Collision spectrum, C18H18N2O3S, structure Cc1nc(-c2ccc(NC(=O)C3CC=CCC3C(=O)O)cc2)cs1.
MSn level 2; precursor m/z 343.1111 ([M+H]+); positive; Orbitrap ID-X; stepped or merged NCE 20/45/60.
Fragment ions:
{"ions": [[343.1108, 1000, "C18H19N2O3S+"], [189.0480, 680, "C10H9N2S+"], [325.1004, 241, "C18H17N2O2S+"], [79.0540, 193, "C6H7+"], [191.0637, 176, "C10H11N2S+"], [81.0697, 155, "C6H9+"], [243.0589, 101, "C13H11N2OS+"], [217.0432, 82, "C11H9N2OS+"], [297.1061, 80, "C17H17N2OS+"], [271.0539, 78, "C14H11N2O2S+"], [150.0370, 60], [148.0213, 44], [97.0647, 25, "C6H9O+"], [117.0570, 23, "C8H7N+"], [107.0490, 20, "C7H7O+"]]}
